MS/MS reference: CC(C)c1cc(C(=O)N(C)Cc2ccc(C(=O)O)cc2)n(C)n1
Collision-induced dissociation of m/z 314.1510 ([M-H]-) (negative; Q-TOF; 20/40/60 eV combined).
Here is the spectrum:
123.0930|77% C7H11N2-,180.1147|100% C9H14N3O-,255.1380|8%,270.1621|87% C16H20N3O-,314.1515|91% C17H20N3O3-
CCS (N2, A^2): 192.5
